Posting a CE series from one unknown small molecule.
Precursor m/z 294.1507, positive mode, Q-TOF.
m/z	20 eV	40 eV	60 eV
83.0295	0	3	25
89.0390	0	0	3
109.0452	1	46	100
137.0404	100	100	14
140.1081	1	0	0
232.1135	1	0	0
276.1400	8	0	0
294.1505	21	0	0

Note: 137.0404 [C8H6FO+] is the top peak at low CE, replaced by 109.0452 [C7H6F+] once the energy is high.
1. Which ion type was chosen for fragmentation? [M+H]+
2. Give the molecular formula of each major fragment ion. 137.0404 C8H6FO+; 109.0452 C7H6F+
3. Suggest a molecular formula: C16H20FNO3
4. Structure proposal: C1CCC(CCC(=O)O)CN1C(=O)c1cc(C)cc(F)c1
